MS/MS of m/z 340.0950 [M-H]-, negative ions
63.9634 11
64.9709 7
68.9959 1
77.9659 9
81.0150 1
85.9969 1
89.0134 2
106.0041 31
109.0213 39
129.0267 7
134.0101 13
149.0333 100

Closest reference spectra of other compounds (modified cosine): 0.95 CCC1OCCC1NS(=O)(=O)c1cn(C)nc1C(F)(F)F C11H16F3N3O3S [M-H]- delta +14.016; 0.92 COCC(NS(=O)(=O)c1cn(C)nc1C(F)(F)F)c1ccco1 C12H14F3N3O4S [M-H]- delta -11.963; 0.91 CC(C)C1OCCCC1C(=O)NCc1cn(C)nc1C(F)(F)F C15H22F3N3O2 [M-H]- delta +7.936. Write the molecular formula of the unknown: C12H18F3N3O3S. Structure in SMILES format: Cn1cc(S(=O)(=O)NCC2CCC(C)(C)O2)c(C(F)(F)F)n1. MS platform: Bruker timsTOF Pro 2. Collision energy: 60 eV. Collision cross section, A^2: 175.3.
